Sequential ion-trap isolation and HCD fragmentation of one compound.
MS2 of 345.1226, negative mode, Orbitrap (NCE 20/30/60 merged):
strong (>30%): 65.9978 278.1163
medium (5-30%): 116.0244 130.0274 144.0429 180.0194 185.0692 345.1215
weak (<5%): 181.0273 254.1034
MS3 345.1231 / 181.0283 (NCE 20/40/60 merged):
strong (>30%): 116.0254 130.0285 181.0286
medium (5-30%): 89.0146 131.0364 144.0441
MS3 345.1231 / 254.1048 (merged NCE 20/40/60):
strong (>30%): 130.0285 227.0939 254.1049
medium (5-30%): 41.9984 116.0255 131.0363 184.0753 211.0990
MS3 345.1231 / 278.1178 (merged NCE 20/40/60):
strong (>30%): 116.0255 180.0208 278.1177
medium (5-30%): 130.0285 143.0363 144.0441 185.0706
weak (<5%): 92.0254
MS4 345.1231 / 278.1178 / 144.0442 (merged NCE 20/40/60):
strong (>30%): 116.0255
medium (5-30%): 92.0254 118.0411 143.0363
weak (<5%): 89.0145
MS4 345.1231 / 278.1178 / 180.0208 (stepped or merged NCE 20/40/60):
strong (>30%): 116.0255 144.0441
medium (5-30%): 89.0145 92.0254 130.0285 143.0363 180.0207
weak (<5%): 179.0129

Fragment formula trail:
C16H18ClN6O-, minus C9H12N2O gives C7H6ClN4-
C16H18ClN6O-, minus C3H6ClN gives C13H12N5O-
C16H18ClN6O-, minus C3HNO gives C13H17ClN5-, minus C6H13ClN gives C7H4N4-
C16H18ClN6O-, minus C3HNO gives C13H17ClN5-, minus C6H12N gives C7H5ClN4-
Which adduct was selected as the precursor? [M-H]-
Anyone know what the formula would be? C16H19ClN6O
In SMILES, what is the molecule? CC1CCN(C(=O)CC#N)CC1N(C)c1nc(Cl)nc2[nH]ccc12
